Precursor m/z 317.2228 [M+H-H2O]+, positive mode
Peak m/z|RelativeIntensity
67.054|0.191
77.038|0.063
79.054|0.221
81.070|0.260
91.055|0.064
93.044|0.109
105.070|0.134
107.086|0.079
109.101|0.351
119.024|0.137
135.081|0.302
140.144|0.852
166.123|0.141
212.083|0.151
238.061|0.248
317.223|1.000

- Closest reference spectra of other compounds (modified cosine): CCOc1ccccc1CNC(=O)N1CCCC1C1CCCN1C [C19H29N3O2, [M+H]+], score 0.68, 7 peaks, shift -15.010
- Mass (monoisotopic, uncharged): 334.2256
- Provide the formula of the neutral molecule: C19H30N2O3
- Give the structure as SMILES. COc1ccccc1CCNC(=O)N(C)CC1(O)CCCCCC1
- Instrument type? Bruker timsTOF Pro 2
- Collision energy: stepped 20/40/60 eV
- Collision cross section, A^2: 177.0
